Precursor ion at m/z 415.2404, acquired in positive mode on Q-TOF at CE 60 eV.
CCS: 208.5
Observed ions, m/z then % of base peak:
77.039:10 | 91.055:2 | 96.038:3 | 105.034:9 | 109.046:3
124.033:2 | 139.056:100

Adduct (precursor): [M+H]+. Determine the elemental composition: C24H31FN2O3. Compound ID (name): N-{1-[(3-fluoro-4-methoxyphenyl)methyl]piperidin-4-yl}-2-[4-(propan-2-yl)phenoxy]acetamide. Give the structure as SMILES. COc1ccc(CN2CCC(NC(=O)COc3ccc(C(C)C)cc3)CC2)cc1F.
